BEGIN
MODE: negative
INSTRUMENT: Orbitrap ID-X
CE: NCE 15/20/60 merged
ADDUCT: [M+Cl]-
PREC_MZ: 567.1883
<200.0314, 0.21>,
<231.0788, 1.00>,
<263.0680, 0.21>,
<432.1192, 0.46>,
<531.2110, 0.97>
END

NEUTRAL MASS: 532.2198
FORMULA: C29H27F3N6O
CLASS: Benzene and substituted derivatives / Anilides
NAME: Ponatinib
SMILES: Cc1ccc(C(=O)Nc2ccc(CN3CCN(C)CC3)c(C(F)(F)F)c2)cc1C#Cc1cnc2cccnn12
